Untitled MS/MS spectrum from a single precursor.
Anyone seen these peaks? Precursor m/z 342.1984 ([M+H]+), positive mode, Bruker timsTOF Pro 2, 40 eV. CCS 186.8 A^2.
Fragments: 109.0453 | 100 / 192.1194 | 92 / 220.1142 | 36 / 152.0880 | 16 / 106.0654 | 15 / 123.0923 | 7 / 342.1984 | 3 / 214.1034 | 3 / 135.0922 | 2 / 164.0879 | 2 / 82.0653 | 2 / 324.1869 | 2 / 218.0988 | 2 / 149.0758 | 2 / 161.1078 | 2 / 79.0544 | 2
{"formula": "C20H24FN3O", "smiles": "Cc1cccc(CNC(=O)C2CCCN(Cc3cccc(F)c3)C2)n1"}
